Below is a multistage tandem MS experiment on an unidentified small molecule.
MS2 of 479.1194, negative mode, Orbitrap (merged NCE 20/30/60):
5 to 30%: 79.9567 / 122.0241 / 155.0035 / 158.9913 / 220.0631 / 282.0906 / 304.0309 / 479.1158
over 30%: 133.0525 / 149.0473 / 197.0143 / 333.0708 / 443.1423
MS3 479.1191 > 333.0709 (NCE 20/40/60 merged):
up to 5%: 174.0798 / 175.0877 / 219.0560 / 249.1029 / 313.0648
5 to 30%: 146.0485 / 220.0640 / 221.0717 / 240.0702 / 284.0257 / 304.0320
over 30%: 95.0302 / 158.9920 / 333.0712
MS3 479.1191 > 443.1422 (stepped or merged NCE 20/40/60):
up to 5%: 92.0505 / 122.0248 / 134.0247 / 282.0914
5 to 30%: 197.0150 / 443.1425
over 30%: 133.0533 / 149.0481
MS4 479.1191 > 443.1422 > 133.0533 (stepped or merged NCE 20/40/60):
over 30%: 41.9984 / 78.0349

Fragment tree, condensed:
C18H28ClN4O5S2- -(ClH)-> C18H27N4O5S2- -(C10H20N3O4S2)-> C8H7NO-
Question: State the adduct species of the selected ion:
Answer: [M+Cl]-
Question: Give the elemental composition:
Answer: C18H28N4O5S2
Question: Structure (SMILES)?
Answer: CC(=O)Nc1ccc(S(=O)(=O)N2CCN(S(=O)(=O)N3CCCCCC3)CC2)cc1
